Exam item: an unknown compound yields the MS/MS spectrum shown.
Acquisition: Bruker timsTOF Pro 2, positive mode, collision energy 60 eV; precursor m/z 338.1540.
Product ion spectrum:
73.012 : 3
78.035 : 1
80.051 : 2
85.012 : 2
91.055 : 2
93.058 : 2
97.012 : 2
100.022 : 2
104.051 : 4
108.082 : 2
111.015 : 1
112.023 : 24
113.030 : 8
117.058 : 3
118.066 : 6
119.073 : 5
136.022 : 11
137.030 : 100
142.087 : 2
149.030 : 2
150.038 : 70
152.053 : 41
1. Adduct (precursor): [M+H]+
2. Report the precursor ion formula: C16H24N3O3S+
3. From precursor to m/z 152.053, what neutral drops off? C8H14N2O3
4. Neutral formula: C16H23N3O3S
5. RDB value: 7
6. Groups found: amide; methoxy; carbamate; piperidine; thiazole
7. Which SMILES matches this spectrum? COC(=O)N1CCCC(C(=O)NC(c2ncc(C)s2)C2CC2)C1
